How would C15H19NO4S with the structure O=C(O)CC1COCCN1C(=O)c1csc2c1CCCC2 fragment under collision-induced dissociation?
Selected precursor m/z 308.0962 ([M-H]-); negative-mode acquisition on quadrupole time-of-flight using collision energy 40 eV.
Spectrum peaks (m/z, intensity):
30-100%	178.0673, 137.0431
5-30%	206.0986, 151.0542, 96.0469, 89.0396
0-5%	250.0909, 223.0621, 206.0579, 163.0442
